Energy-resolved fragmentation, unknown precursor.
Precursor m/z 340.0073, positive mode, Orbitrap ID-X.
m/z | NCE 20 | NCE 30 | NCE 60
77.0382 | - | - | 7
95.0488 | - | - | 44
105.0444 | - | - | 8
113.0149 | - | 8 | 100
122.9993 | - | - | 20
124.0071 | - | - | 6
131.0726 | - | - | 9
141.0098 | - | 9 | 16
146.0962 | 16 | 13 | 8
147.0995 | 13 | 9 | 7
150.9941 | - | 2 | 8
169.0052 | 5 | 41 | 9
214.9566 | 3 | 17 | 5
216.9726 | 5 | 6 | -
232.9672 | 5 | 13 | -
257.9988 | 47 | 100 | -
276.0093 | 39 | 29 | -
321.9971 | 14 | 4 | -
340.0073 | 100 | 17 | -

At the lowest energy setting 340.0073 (C11H15ClNO5S2+) is the base peak; at the highest, 113.0149 (C6H6Cl+) is.
Q: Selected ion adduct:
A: [M+H]+
Q: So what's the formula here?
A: C11H14ClNO5S2
Q: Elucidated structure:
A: Cc1c(C(=O)O)cc(Cl)cc1S(=O)(=O)NCC[S+](C)[O-]
